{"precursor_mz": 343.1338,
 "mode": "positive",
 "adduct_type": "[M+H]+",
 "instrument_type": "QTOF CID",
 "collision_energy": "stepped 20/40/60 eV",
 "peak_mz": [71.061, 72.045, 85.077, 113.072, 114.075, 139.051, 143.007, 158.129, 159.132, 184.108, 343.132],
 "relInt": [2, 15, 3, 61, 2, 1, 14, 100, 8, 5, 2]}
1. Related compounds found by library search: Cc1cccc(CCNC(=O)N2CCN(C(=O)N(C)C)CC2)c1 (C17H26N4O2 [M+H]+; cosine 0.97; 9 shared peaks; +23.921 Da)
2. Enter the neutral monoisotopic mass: 342.1259
3. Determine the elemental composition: C15H20ClFN4O2
4. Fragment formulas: 184.108 C8H14N3O2+; 158.129 C7H16N3O+; 143.007 C7H5ClF+; 113.072 C5H9N2O+; 72.045 C3H6NO+
5. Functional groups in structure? urea, benzene ring, piperazine, aryl fluoride, aryl chloride
6. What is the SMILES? CN(C)C(=O)N1CCN(C(=O)NCc2ccc(Cl)cc2F)CC1
7. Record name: N4-[(4-chloro-2-fluorophenyl)methyl]-N1,N1-dimethylpiperazine-1,4-dicarboxamide
